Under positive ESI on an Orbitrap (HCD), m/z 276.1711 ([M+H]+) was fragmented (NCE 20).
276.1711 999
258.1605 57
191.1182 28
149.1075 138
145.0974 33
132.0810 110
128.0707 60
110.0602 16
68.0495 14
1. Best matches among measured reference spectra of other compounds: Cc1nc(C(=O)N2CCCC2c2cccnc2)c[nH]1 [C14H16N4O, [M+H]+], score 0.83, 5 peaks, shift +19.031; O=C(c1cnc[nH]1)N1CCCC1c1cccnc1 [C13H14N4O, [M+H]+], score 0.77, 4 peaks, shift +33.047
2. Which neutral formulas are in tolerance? C8H21N9S (-0.9 ppm), C15H21N3O2 (+1.6 ppm), C12H22FN3O3 (-2.5 ppm), C13H26NO3P (-4.4 ppm), C10H22ClN7 (+4.7 ppm)
3. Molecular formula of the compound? C15H21N3O2
4. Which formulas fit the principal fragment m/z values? 258.1605 C15H20N3O+; 149.1075 C9H13N2+; 145.0974 C6H13N2O2+; 132.0810 C9H10N+; 128.0707 C6H10NO2+
5. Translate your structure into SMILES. O=C(CC1CNCC1O)NCc1cncc2c1CCC2
